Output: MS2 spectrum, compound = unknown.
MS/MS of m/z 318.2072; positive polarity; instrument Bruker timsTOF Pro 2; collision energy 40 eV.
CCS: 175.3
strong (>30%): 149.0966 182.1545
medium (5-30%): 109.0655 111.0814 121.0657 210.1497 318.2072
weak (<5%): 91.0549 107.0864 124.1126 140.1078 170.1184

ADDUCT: [M+H]+
FORMULA: C19H27NO3
SMILES: COc1ccc(C(C)(C)C(=O)N2CCC3(CCCOC3)C2)cc1
NAME: 2-(4-methoxyphenyl)-2-methyl-1-{7-oxa-2-azaspiro[4.5]decan-2-yl}propan-1-one
